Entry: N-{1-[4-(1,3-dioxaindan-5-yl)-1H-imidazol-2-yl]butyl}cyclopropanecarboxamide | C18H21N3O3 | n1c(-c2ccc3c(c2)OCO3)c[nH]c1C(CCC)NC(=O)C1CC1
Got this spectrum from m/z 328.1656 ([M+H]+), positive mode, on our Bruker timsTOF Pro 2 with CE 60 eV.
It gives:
Abundant, 30-100%: [202.0740 [C11H10N2O2+] 201.0665 [C11H9N2O2+] 161.0477 147.0449 132.0451 104.0500 [C7H6N+]]
Less abundant, 5-30%: [228.0890 [C13H12N2O2+] 227.0818 [C13H11N2O2+] 214.0741 [C12H10N2O2+] 185.1081 [C12H13N2+] 174.0562 172.0633 [C10H8N2O+] 170.0839 [C11H10N2+] 144.0683 [C9H8N2+] 144.0453 143.0612 [C9H7N2+] 135.0449 131.0611 [C8H7N2+] 116.0501]
CCS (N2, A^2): 184.5
